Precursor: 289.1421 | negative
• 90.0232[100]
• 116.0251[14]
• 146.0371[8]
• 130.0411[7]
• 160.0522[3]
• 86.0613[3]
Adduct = [M-H]-
Candidate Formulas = C13H18N6O2 (+0.9 ppm), C10H22ClF3N4 (+3.0 ppm), C18H20F2O (+4.0 ppm), C11H23N4O3P (-4.8 ppm); 22 CHNOPSFCl formulas within 10 ppm
Formula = C13H18N6O2
Smiles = CC(C)C(=O)NCCNC(=O)c1cnc2c(c1)nnn2C
Instrument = Bruker timsTOF Pro 2
Collision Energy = 60 eV
Ccs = 173.5
